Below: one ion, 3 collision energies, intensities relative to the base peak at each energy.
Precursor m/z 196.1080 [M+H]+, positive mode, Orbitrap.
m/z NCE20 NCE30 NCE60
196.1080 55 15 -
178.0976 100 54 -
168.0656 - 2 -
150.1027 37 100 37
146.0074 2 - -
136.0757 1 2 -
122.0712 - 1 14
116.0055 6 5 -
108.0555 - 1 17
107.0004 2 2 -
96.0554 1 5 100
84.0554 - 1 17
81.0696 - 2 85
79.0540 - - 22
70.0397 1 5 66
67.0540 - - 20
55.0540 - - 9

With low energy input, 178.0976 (C9H12N3O+) is the prominent product ion; with high energy input, 96.0554 (C4H6N3+) is.
MS2 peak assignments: 178.0976 C9H12N3O+; 150.1027 C8H12N3+; 122.0712 C6H8N3+; 108.0555 C5H6N3+; 96.0554 C4H6N3+; 84.0554 C3H6N3+; 81.0696 C6H9+; 79.0540 C6H7+
Provide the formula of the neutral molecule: C9H13N3O2
Structure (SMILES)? O=C(O)C1CCC(c2ncn[nH]2)CC1
